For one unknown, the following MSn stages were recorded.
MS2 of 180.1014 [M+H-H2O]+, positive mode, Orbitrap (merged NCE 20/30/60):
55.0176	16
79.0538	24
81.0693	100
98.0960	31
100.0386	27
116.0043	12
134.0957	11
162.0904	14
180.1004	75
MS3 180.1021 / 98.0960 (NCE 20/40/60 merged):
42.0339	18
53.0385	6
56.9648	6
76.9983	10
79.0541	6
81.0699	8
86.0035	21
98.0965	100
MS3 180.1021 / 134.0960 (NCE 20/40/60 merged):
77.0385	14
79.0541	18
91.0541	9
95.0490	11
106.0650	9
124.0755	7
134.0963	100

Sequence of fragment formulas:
C10H14NO2+, minus C4H2O2 gives C6H12N+
C10H14NO2+, minus CH2O2 gives C9H12N+
Formula: C10H15NO3
Smiles: CC(C)(C)c1cnc(CCC(=O)O)o1
